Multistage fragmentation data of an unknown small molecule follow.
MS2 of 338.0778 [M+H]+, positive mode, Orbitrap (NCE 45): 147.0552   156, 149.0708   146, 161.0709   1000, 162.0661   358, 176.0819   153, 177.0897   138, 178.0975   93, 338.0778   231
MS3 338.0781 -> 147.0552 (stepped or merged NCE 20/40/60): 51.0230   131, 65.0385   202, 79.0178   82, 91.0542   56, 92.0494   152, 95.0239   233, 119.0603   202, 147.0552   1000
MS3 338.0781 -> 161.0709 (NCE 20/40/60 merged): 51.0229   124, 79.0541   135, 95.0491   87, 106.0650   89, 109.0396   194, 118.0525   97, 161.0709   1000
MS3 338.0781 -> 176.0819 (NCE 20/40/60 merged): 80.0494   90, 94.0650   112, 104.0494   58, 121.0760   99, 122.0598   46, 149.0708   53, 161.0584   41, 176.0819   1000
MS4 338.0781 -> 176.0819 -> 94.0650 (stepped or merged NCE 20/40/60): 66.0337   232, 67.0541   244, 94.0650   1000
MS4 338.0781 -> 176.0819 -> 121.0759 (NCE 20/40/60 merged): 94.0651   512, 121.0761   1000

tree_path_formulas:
C12H15F3N3O3S+ -(C4H8F3NO2S)-> C8H7N2O+
C12H15F3N3O3S+ -(C3H6F3NO2S)-> C9H9N2O+
C12H15F3N3O3S+ -(C3H5F3O2S)-> C9H10N3O+ -(C2HNO)-> C7H9N2+
Formula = C12H14F3N3O3S
Smiles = Cn1nccc1-c1ccc(CNS(=O)(=O)CCC(F)(F)F)o1
